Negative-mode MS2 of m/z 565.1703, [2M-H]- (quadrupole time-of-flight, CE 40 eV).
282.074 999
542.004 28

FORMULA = C13H17NO4S
